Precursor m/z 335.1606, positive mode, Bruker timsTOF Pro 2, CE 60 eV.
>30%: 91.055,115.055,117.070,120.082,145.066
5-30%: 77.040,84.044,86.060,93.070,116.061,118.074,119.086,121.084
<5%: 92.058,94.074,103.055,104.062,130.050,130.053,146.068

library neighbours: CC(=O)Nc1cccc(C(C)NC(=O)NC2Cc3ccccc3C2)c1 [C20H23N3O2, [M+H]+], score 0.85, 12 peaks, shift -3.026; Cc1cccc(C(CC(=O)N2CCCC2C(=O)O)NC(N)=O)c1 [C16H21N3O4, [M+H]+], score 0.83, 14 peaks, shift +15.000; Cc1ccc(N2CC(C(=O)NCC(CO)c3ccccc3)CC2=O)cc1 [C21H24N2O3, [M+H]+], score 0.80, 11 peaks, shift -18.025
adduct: [M+H]+
formula: C17H22N2O5
precursor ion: C17H23N2O5+
diagnostic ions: 91.055 = benzyl/tropylium, 77.040 = phenyl
smiles: CC(=O)NC(CC(=O)N1CCOCC1C(=O)O)c1ccc(C)cc1
